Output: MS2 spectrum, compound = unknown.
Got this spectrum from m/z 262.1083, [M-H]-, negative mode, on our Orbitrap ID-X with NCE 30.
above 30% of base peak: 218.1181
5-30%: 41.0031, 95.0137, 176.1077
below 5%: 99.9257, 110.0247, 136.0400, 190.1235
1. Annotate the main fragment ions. 218.1181 C13H16NO2-, 176.1077 C11H14NO-, 95.0137 C5H3O2-, 41.0031 C2HO-
2. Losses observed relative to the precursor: CO2 (carbon dioxide) to 218.1181
3. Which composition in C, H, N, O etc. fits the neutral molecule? C14H17NO4
4. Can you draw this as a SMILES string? O=C(O)c1ccc(C(=O)N2CC3CCCCC3C2)o1
